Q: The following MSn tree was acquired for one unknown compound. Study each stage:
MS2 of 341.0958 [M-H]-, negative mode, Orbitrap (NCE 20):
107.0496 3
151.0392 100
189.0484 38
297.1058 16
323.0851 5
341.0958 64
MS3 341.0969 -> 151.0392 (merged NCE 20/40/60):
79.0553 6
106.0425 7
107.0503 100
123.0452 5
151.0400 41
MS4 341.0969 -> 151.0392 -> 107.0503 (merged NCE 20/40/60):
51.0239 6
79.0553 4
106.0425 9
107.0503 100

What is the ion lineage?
C18H17N2O3S- -(C10H10N2S)-> C8H7O3- -(CO2)-> C7H7O-
Q: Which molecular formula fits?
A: C18H18N2O3S
Q: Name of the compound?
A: 6-{[4-(2-methyl-1,3-thiazol-4-yl)anilino]carbonyl}-3-cyclohexene-1-carboxylic acid
Q: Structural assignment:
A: Cc1nc(-c2ccc(NC(=O)C3CC=CCC3C(=O)O)cc2)cs1
